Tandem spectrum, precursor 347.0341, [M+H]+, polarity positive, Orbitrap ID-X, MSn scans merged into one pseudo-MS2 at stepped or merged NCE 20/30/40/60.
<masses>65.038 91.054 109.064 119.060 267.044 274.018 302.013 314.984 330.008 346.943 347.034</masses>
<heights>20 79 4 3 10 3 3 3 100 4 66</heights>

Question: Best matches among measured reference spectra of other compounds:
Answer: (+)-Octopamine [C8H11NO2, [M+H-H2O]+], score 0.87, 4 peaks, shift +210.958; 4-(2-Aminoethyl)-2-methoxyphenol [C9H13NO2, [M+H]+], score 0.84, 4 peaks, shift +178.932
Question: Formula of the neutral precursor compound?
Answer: C17H12Cl2N2O2
Question: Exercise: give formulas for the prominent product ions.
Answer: 330.008 C17H10Cl2NO2+; 302.013 C16H10Cl2NO+; 274.018 C15H10Cl2N+; 91.054 C7H7+
Question: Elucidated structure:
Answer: Cc1ccc(N=c2oc3c(Cl)cc(Cl)cc3cc2C(N)=O)cc1
